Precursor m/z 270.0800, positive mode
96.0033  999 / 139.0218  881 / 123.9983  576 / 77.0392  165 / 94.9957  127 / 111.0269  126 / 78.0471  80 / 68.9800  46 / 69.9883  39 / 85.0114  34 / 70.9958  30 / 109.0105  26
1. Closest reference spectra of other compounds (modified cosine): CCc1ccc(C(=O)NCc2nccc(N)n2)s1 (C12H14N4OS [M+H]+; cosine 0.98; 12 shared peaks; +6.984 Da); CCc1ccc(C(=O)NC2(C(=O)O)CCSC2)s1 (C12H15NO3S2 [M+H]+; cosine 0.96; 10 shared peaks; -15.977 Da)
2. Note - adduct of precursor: [M+H]+
3. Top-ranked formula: C12H15NO4S
4. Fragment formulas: 139.0218 C7H7OS+, 123.9983 C6H4OS+, 96.0033 C5H4S+
5. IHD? 6
6. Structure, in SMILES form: CCc1ccc(C(=O)N2CCOC(C(=O)O)C2)s1
7. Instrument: Bruker timsTOF Pro 2
8. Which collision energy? 60 eV
